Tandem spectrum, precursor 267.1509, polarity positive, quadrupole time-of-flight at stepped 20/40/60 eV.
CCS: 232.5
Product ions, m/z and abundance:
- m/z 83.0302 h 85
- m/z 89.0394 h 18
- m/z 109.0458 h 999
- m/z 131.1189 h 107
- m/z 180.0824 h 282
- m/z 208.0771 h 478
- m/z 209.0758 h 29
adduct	[M+H]+
formula	C14H19FN2O2
smiles	CC(C)NC(=O)CN(C)C(=O)Cc1ccc(F)cc1
